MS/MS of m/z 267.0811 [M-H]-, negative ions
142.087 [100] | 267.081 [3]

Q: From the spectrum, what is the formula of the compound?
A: C12H16N2O3S
Q: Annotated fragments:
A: 142.087 C7H12NO2-
Q: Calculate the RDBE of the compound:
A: 6
Q: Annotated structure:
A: O=C(O)CC1CCCCN1C(=O)Cc1cscn1
Q: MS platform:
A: Bruker timsTOF Pro 2
Q: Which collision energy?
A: stepped 20/40/60 eV
Q: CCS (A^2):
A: 162.5
